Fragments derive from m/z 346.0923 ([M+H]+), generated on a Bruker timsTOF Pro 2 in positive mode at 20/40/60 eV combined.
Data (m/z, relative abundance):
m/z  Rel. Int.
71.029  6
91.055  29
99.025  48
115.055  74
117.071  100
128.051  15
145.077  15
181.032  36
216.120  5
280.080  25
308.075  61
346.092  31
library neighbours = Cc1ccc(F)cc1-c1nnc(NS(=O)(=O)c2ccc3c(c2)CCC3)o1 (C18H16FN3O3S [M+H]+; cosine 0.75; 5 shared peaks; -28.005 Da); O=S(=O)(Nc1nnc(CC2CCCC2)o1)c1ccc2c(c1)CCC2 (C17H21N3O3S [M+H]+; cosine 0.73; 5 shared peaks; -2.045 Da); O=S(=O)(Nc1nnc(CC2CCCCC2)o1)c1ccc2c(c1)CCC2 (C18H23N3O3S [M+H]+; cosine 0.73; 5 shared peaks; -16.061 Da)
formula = C15H17F2NO4S
groups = carboxylic acid; sulfonamide; benzene ring; piperidine
smiles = O=C(O)C1CN(S(=O)(=O)c2ccc3c(c2)CCC3)CCC1(F)F
